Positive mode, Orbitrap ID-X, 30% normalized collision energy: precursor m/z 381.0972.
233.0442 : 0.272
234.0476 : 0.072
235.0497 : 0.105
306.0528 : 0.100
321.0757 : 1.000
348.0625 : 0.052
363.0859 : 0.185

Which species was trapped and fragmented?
[M+H-H2O]+
Which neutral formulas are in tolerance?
C21H18O8 (+0.8 ppm), C14H19Cl2F3N6 (+1.1 ppm), C16H23N4O2PS2 (+1.2 ppm), C15H11FN10O3 (+1.3 ppm), C11H19FN6O7S (-3.8 ppm); 104 CHNOPSFCl formulas within 5 ppm
Suggest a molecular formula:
C21H18O8
Assign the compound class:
Naphthacenes
Can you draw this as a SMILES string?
COc1cccc2c1C(=O)c1c(O)c3c(c(O)c1C2=O)CC(O)(C(C)=O)CC3O
Title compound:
Daunomycinone
Identify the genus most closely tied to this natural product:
Streptomyces
